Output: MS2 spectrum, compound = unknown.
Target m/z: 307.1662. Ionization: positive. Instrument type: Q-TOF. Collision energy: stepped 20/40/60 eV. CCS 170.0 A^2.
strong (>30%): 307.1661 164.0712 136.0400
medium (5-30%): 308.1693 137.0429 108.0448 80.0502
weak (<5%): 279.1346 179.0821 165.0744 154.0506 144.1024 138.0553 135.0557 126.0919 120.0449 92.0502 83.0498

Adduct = [M+H]+
Formula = C16H22N2O4
Groups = amide, pyridine, morpholine
Smiles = CCOc1nc(C)ccc1C(=O)N1CCOCC12CCOC2
